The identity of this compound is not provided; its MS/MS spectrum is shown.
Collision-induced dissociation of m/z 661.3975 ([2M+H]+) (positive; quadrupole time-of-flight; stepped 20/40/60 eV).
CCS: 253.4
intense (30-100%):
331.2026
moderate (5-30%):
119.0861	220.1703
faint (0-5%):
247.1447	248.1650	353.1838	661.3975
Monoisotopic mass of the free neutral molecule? 330.1943. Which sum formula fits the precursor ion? C38H53N4O6+. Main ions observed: 331.2026 C19H27N2O3+; 220.1703 C14H22NO+; 119.0861 C9H11+. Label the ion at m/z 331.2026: C19H27N2O3+. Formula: C19H26N2O3. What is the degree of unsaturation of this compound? 8. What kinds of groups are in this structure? amide, lactam, benzene ring. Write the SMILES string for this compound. Cc1ccc(CCN(CC2CCCO2)C(=O)C2CCC(=O)N2)cc1. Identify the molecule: N-[2-(4-methylphenyl)ethyl]-5-oxo-N-[(oxolan-2-yl)methyl]pyrrolidine-2-carboxamide.
